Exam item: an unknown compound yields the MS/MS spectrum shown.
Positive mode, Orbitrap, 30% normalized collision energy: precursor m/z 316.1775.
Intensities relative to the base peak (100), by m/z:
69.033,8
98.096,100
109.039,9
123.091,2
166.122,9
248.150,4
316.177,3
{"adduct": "[M+H]+", "formula": "C16H21N5O2", "smiles": "Cn1cc(-c2nc(C3CCCCCN3C(=O)C3CC3)no2)cn1"}
